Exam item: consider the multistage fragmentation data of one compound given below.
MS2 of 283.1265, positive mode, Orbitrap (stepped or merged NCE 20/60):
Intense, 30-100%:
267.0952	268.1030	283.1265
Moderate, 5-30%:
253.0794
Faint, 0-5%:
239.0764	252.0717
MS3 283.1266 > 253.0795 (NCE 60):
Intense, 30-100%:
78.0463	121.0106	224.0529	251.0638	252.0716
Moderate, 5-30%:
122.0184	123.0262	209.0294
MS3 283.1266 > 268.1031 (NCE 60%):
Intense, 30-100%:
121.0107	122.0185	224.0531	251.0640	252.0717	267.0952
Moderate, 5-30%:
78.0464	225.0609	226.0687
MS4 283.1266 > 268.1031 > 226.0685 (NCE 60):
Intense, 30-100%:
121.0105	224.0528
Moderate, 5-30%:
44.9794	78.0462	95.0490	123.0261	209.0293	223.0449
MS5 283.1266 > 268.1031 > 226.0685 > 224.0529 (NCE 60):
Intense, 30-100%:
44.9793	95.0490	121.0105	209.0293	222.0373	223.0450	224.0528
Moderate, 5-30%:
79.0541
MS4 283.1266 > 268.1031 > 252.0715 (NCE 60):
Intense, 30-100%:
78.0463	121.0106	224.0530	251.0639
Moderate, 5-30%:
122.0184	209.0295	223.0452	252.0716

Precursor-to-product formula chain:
C17H19N2S+ -(C2H6)-> C15H13N2S+
C17H19N2S+ -(CH3)-> C16H16N2S+ -(C2H4N)-> C14H12NS+ -(H2)-> C14H10NS+
C17H19N2S+ -(CH3)-> C16H16N2S+ -(CH4)-> C15H12N2S+
1. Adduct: [M]+
2. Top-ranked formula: C17H19N2S+
3. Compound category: Benzothiazoles
4. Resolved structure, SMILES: Cc1ccc2c(c1)sc(-c1ccc(N(C)C)cc1)[n+]2C
5. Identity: 4-(3,6-dimethyl-2,3-dihydro-1,3-benzothiazol-2-ylidene)-N,N-dimethylcyclohexa-2,5-dien-1-iminium
